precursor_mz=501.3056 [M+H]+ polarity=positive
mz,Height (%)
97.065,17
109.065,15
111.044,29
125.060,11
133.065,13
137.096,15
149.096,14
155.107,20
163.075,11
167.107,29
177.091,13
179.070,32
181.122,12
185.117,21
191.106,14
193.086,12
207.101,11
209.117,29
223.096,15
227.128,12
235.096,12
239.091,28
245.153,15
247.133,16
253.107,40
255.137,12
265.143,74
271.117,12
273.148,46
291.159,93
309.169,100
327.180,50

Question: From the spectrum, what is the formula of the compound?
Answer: C26H44O9
Question: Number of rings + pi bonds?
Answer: 5
Question: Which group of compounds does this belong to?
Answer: Lipids and lipid-like molecules > Fatty Acyls > Fatty acids and conjugates
Question: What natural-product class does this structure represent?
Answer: Polyketides / Linear polyketides / Open-chain polyketides
Question: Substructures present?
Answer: carboxylic acid, ester, alcohol, epoxide, long alkyl chain
Question: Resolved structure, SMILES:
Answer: CC(=CC(=O)OCCCCCCCCC(=O)O)CC1OCC(CC2OC2C(C)C(C)O)C(O)C1O
Question: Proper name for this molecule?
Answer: Mupirocin
Question: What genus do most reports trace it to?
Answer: Pseudomonas
Question: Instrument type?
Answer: Orbitrap ID-X
Question: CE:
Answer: NCE 20%
